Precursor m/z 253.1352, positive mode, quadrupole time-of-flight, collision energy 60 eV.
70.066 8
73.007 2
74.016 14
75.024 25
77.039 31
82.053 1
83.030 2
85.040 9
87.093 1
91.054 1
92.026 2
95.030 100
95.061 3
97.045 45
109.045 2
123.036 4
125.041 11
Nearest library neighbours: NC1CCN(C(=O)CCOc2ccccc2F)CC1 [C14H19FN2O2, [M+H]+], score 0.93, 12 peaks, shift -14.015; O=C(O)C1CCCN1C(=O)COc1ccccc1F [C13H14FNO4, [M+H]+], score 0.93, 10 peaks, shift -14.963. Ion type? [M+H]+. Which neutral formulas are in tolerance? C13H17FN2O2 (+2.1 ppm), C8H18ClFN6 (+5.4 ppm), C13H20N2OS (-6.8 ppm); 12 CHNOPSFCl formulas within 10 ppm. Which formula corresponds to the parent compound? C13H17FN2O2. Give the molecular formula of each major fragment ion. 125.041 C7H6FO+, 97.045 C6H6F+, 95.030 C6H4F+, 85.040 C3H5N2O+, 70.066 C4H8N+. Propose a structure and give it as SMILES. C(COc1ccccc1F)C(=O)N1CCC(N)C1.
